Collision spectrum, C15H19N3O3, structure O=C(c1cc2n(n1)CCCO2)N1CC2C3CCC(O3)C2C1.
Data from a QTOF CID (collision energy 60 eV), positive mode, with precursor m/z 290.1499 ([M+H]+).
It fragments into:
151.0506 100 C7H7N2O2+
95.0245 15 C4H3N2O+
68.0137 9 C3H2NO+
93.0449 8 C5H5N2+
123.0195 3 C5H3N2O2+
111.0196 3 C4H3N2O2+
123.0560 3 C6H7N2O+
67.0299 2 C3H3N2+
